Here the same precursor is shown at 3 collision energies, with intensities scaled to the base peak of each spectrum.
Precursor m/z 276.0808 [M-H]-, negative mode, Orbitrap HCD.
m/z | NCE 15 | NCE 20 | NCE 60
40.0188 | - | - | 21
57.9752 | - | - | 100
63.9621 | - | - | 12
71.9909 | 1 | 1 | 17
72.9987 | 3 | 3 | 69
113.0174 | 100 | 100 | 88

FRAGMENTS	113.0174 C4H5N2S-, 40.0188 C2H2N-
FORMULA	C13H15N3O2S
NAME	2-{methyl[(5-methyl-1,3,4-thiadiazol-2-yl)methyl]amino}-2-phenylacetic acid
SMILES	Cc1nnc(CN(C)C(C(=O)O)c2ccccc2)s1
